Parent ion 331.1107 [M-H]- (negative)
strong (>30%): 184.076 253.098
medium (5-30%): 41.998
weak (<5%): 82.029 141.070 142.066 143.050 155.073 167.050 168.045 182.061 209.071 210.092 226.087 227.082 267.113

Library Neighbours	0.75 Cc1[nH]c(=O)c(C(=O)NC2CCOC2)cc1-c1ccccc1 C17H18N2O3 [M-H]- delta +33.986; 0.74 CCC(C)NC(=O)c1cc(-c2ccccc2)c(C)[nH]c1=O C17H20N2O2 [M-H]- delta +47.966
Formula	C17H20N2O3S
Precursor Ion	C17H19N2O3S-
Smiles	Cc1[nH]c(=O)c(C(=O)NC(C)C[S+](C)[O-])cc1-c1ccccc1
Instrument	Orbitrap ID-X
Collision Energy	NCE 60%
